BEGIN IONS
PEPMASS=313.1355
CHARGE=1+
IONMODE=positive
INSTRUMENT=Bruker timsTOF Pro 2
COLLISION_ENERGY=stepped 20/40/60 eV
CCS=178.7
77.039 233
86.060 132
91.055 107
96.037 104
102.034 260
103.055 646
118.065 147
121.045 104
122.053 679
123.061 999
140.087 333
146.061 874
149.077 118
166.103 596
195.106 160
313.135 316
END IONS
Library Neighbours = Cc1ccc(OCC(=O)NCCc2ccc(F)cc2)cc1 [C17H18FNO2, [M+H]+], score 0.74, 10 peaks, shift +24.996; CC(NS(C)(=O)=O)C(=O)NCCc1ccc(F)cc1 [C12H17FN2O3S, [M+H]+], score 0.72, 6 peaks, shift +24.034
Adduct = [M+H]+
Neutral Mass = 312.1274
Formula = C18H17FN2O2
Fragments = 166.103 C10H13FN+; 146.061 C9H8NO+; 123.061 C8H8F+; 122.053 C8H7F+; 103.055 C8H7+
Groups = amide, nitrile, benzene ring, aryl fluoride
Name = 2-(4-cyanophenoxy)-N-[2-(3-fluorophenyl)ethyl]propanamide
Smiles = CC(Oc1ccc(C#N)cc1)C(=O)NCCc1cccc(F)c1
